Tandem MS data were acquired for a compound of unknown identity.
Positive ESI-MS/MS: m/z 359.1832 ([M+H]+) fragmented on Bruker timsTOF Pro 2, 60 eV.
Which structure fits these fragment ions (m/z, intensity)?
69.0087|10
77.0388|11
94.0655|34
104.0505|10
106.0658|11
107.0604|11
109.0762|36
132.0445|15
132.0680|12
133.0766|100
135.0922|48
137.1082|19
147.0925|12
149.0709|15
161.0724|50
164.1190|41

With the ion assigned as [M+H]+, the free molecule has mass 359.1832 - 1.0073 = 358.1759.
Got 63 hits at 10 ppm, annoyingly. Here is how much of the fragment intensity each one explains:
C14H23FN6O4 -1.6 ppm, 100%
C17H22N6O3 +1.6 ppm, 100%
C15H27N4O4P -3.0 ppm, 100%
C12H23ClN10O +4.0 ppm, 100%
C11H23N10O2P +4.5 ppm, 100%
Equal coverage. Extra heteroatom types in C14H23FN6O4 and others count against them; C17H22N6O3 stands (+1.6 ppm, RDBE 10).
The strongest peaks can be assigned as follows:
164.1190 C9H14N3+, loss of C8H9N3O3
161.0724 C9H9N2O+, loss of C8H14N4O2
149.0709 C8H9N2O+, loss of C9H14N4O2
137.1082 C8H13N2+, loss of C9H10N4O3
135.0922 C8H11N2+, loss of C9H12N4O3
133.0766 C8H9N2+, loss of C9H14N4O3
132.0445 C8H6NO+, loss of C9H17N5O2
109.0762 C6H9N2+, loss of C11H14N4O3
94.0655 C6H8N+, loss of C11H15N5O3
Bond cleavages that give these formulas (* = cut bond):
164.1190 *C(c1cnn(C)c1C)N(*)C1CC1
109.0762 *C(*)c1cnn(C)c1C
Hence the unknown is Cc1c(C2C(C(=O)N(C)Cc3ncon3)CC(=O)N2C2CC2)cnn1C, corresponding to C17H22N6O3.
Stereochemistry: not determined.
